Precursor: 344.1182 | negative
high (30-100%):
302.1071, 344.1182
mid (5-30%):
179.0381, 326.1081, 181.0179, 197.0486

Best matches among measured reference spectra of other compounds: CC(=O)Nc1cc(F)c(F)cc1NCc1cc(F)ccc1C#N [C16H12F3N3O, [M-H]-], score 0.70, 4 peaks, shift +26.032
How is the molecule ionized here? [M-H]-
Candidate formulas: C16H19N5O2S (-1.4 ppm), C18H20ClN3O2 (+3.1 ppm), C15H21ClF5N (-8.1 ppm), C11H25ClFN5S2 (+8.9 ppm), C11H25ClN3O5P (+10.0 ppm); 66 CHNOPSFCl formulas within 10 ppm
Which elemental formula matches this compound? C18H20ClN3O2
Annotate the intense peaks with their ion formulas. 326.1081 C18H17ClN3O-; 302.1071 C16H17ClN3O-; 197.0486 C9H10ClN2O-; 181.0179 C8H6ClN2O-; 179.0381 C9H8ClN2-
Structure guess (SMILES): CC(=O)Nc1ccc(Cl)cc1NCC(=O)NC(C)c1ccccc1
MS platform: Bruker timsTOF Pro 2
Energy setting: 20 eV
Collision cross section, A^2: 177.9
